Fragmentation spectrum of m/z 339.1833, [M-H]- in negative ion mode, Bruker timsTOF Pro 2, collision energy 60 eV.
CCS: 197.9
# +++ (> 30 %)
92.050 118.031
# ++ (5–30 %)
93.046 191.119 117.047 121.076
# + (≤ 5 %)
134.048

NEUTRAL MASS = 340.1899
FORMULA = C19H24N4O2
GROUPS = amide, benzene ring, pyrimidine
SMILES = CCc1nc(C)ncc1C(=O)Nc1ccc(C(=O)NC(C)(C)C)cc1
